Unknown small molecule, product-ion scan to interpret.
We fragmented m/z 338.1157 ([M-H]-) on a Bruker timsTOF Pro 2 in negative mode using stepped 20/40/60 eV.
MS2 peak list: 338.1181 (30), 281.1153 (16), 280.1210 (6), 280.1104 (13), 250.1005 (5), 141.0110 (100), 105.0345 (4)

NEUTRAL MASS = 339.1237
PRECURSOR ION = C17H21ClNO4-
FRAGMENTS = 280.1104 C15H19ClNO2-; 250.1005 C14H17ClNO-; 141.0110 C7H6ClO-; 105.0345 C7H5O-
FORMULA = C17H22ClNO4
RDBE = 7
GROUPS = amide; alcohol; benzene ring; aryl chloride
SMILES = Cc1cc(Cl)ccc1OCC(=O)NCC1CC2CC1C(O)C2O
